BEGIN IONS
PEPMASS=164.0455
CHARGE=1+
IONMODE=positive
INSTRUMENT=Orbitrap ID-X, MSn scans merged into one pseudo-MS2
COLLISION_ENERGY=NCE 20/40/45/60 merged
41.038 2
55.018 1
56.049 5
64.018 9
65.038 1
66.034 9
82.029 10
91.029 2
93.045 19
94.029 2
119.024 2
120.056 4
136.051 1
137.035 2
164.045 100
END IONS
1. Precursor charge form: [M+H]+
2. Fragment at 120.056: C6H6N3+
3. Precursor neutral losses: CO2 (carbon dioxide) to 120.056
4. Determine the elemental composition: C7H5N3O2
5. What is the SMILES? O=C(O)c1cccc2nncn12
6. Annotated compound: [1,2,4]TRIAZOLO[4,3-A]PYRIDINE-5-CARBOXYLIC ACID
